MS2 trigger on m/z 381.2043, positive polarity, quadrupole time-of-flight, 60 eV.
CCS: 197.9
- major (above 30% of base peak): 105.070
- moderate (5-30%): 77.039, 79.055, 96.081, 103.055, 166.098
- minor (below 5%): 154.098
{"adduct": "[M+H]+", "neutral_mass": "380.1961", "precursor_ion": "C20H25N6O2+", "fragments": "105.070 C8H9+, 79.055 C6H7+, 77.039 C6H5+", "diagnostic_ions": "77.039 = phenyl", "formula": "C20H24N6O2", "rdbe": "12", "groups": "amide; benzene ring; pyrazole", "smiles": "Cc1cccc(Cn2nccc2NC(=O)Cn2nc3n(c2=O)CCCCC3)c1"}
